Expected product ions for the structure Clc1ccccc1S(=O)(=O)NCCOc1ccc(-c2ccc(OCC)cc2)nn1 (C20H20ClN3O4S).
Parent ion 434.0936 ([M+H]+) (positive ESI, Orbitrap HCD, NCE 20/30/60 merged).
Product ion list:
#1 93.033 ... 5 <C6H5O+>
#2 111.044 ... 3
#3 129.010 ... 7
#4 139.006 ... 49
#5 161.071 ... 3 <C9H9N2O+>
#6 162.055 ... 3
#7 174.962 ... 29 <C6H4ClO2S+>
#8 188.058 ... 2
#9 189.066 ... 47 <C10H9N2O2+>
#10 217.097 ... 96 <C12H13N2O2+>
#11 218.004 ... 100 <C8H9ClNO2S+>
#12 434.093 ... 18 <C20H21ClN3O4S+>
